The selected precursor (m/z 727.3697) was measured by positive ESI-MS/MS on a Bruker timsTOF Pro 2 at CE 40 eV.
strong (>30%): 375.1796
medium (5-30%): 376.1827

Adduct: [2M+Na]+
Neutral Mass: 352.1899
Formula: C20H24N4O2
Precursor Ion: C40H48N8NaO4+
Smiles: O=C(c1cn(C2CCOC2)nn1)N(C1CC1)C1CCCc2ccccc21
